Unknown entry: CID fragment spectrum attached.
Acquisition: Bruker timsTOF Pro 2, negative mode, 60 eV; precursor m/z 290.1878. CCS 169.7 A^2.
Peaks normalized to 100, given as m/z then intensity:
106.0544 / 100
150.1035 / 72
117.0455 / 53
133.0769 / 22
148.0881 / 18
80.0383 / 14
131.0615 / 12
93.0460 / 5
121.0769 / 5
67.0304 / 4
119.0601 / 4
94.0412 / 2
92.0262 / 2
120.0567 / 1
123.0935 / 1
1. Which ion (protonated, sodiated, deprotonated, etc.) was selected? [M-H]-
2. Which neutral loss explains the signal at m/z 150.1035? C8H12O2
3. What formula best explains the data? C16H25N3O2
4. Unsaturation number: 6
5. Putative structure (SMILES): C1CCCC(O)(CC(=O)N2CCCCC2c2ncc[nH]2)C1
